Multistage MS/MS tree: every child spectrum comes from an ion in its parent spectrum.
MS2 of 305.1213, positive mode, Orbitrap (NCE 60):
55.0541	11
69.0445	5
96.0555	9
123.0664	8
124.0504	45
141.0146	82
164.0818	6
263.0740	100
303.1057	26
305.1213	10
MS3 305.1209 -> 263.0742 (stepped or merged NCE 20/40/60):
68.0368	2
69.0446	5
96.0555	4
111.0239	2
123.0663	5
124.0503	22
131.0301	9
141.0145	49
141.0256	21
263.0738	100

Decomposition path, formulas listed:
C15H15F2N4O+ -(C3H6)-> C12H9F2N4O+
{"adduct": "[M+H]+", "formula": "C15H14F2N4O", "smiles": "O=C(Nc1cnc(N2CCCC2)nc1)c1cc(F)cc(F)c1", "name": "3,5-DIFLUORO-N-[2-(PYRROLIDIN-1-YL)PYRIMIDIN-5-YL]BENZAMIDE"}
